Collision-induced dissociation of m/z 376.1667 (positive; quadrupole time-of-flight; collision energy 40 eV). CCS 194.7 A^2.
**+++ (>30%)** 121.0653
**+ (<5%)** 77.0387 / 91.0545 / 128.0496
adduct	[M+H]+
formula	C22H21N3O3
precursor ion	C22H22N3O3+
fragments	128.0496 C9H6N+, 121.0653 C8H9O+
rdbe	14
groups	amide; lactam; methoxy; benzene ring; pyridine
smiles	COc1ccc(CN2CCC(NC(=O)c3nccc4ccccc34)C2=O)cc1
